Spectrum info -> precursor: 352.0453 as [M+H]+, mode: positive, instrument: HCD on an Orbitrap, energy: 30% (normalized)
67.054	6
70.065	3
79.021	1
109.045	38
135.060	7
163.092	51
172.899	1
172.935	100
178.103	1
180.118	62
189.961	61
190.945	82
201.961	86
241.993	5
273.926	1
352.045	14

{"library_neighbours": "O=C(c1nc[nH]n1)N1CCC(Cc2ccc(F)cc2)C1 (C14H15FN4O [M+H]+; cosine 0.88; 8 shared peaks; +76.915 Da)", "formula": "C15H15BrFN3O", "fragments": "201.961 C5H5BrN3O+; 180.118 C11H15FN+; 172.935 C4H2BrN2O+", "diagnostic_ions": "109.045 = fluorobenzyl, 70.065 = pyrrolinium (proline/pyrrolidine immonium)", "smiles": "O=C(c1[nH]ncc1Br)N1CCCC1Cc1cccc(F)c1"}
